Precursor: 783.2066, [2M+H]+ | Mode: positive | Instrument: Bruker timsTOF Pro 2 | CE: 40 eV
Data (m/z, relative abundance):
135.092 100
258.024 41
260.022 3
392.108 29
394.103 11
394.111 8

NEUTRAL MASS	391.1011
FORMULA	C18H16ClF2N5O
FRAGMENTS	392.108 C18H17ClF2N5O+; 135.092 C8H11N2+
GROUPS	benzene ring; pyrazole; aryl fluoride; aryl chloride
SMILES	Cn1ncc2c1CCCC2Nc1cnn(-c2ccc(F)cc2F)c(=O)c1Cl
